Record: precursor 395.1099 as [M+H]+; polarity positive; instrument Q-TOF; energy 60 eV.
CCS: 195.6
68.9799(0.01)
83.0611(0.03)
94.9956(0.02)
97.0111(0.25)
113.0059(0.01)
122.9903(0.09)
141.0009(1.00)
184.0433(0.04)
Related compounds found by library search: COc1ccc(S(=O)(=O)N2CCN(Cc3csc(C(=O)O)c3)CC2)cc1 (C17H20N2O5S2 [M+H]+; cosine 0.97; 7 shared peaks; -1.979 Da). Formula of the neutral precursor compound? C18H22N2O4S2. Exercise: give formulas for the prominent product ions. 184.0433 C8H10NO2S+, 141.0009 C6H5O2S+, 122.9903 C6H3OS+, 97.0111 C5H5S+. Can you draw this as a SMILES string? C1CN(S(=O)(=O)c2ccc(C)c(C)c2)CCN1Cc1csc(C(=O)O)c1.
